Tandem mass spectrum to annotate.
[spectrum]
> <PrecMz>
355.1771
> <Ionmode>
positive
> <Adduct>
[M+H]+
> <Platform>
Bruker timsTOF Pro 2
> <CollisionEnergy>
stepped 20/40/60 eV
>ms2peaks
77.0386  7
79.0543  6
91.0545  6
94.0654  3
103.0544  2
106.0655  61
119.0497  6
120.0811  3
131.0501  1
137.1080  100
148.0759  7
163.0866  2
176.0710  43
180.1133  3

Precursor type [M+H]+; M(neutral) = 355.1771 - 1.0073 = 354.1698 Da.
The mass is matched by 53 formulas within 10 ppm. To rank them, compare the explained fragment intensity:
C12H22N10OS -0.1 ppm, 100%
C16H23FN4O4 -1.4 ppm, 100%
C19H22N4O3 +1.8 ppm, 100%
C17H27N2O4P -2.9 ppm, 100%
Coverage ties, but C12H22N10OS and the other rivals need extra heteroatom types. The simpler C19H22N4O3 is right (+1.8 ppm; RDBE 11).
Annotated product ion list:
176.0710 C10H10NO2+, loss of C9H13N3O
148.0759 C9H10NO+, loss of C10H13N3O2
137.1080 C8H13N2+, loss of C11H10N2O3
106.0655 C7H8N+, loss of C12H15N3O3
91.0545 C7H7+, loss of C12H16N4O3; benzyl/tropylium
79.0543 C6H7+, loss of C13H16N4O3
77.0386 C6H5+, loss of C13H18N4O3; phenyl
It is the C19H22N4O3 compound drawn as Cc1ccc(CN(C)C(=O)NC(C)c2ccc3c(c2)NC(=O)CO3)nc1.
Stereo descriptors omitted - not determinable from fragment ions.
